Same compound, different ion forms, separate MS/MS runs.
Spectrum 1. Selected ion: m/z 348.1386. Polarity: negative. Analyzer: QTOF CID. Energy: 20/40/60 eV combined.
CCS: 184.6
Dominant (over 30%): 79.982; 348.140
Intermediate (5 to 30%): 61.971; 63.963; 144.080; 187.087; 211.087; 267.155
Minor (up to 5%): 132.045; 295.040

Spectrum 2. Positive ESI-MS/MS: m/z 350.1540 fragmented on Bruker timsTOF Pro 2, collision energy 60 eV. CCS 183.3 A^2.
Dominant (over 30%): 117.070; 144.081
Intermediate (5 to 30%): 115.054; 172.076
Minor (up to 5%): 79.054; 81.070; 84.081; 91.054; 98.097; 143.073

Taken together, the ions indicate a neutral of 349.1459 from 348.1386 as [M-H]-, 349.1467 from 350.1540 as [M+H]+.
formula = C17H23N3O3S
fragments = from the [M+H]+ precursor, 172.076 C11H10NO+, 144.081 C10H10N+, 115.054 C9H7+, 98.097 C6H12N+, 84.081 C5H10N+
name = [1-(4,5-dimethyl-1H-indole-2-carbonyl)piperidin-2-yl]methanesulfonamide
smiles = Cc1ccc2[nH]c(C(=O)N3CCCCC3CS(N)(=O)=O)cc2c1C
